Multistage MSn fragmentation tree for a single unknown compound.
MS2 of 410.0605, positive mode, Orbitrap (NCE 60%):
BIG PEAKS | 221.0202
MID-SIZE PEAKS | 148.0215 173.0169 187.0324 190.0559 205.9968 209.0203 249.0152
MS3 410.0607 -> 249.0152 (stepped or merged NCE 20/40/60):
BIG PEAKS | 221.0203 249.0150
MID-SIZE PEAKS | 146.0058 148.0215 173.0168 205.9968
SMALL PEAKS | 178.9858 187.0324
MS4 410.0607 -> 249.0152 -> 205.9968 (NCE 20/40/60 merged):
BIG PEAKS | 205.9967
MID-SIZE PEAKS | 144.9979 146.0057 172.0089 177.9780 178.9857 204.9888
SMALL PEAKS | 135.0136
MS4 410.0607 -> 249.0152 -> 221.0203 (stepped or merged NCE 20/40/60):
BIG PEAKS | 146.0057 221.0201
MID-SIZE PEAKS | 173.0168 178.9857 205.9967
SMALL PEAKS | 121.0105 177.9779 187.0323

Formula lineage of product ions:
C18H15F3N3OS2+ -(C7H6F3N)-> C11H9N2OS2+ -(C2H3O)-> C9H6N2S2+
C18H15F3N3OS2+ -(C7H6F3N)-> C11H9N2OS2+ -(CO)-> C10H9N2S2+
What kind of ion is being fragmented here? [M+H]+. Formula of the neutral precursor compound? C18H14F3N3OS2. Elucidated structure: C(F)(F)(F)c1cccc(NC(=O)CSc2ncnc3sc4c(c23)CCC4)c1.
